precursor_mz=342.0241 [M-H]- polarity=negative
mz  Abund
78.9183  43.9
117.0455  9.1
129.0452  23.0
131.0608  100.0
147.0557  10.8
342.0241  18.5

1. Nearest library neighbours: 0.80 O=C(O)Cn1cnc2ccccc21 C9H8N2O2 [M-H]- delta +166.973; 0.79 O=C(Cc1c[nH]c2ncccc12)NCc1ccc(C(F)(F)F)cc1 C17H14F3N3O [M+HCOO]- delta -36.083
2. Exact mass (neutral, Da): 343.0320
3. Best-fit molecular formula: C16H14BrN3O
4. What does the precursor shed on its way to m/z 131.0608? C8H6BrNO
5. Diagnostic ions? 78.9183 = bromide
6. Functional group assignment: amide; benzene ring; pyridine; aryl bromide
7. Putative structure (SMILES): O=C(Cc1c[nH]c2ncccc12)NCc1cccc(Br)c1
8. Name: N-[(3-BROMOPHENYL)METHYL]-2-{1H-PYRROLO[2,3-B]PYRIDIN-3-YL}ACETAMIDE
9. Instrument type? Orbitrap ID-X
10. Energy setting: NCE 45%
